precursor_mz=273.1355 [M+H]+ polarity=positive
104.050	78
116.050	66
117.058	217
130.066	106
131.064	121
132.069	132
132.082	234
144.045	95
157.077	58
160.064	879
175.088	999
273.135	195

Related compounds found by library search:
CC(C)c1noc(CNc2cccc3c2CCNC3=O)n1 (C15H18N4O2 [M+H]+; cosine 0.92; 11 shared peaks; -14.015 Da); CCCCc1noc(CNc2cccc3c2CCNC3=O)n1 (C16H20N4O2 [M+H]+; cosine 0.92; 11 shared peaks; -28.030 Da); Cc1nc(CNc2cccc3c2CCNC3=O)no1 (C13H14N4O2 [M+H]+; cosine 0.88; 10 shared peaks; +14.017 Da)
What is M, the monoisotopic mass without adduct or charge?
272.1273
Anyone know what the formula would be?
C14H16N4O2
Deduced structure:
CCc1noc(CNc2cccc3c2CCNC3=O)n1
What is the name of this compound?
5-{[(3-ethyl-1,2,4-oxadiazol-5-yl)methyl]amino}-1,2,3,4-tetrahydroisoquinolin-1-one
MS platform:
Bruker timsTOF Pro 2
Energy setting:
20/40/60 eV combined
Collision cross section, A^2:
167.7
